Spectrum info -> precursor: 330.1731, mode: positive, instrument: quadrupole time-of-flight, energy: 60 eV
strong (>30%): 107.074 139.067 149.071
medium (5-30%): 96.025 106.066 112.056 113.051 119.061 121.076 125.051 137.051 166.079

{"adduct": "[M+H]+", "fragments": "149.071 C8H9N2O+; 139.067 C7H8FN2+; 137.051 C7H6FN2+; 121.076 C7H9N2+; 96.025 C5H3FN+", "formula": "C17H20FN5O", "smiles": "Cc1cnccc1CNC(=O)N1CCN(c2ncccc2F)CC1"}
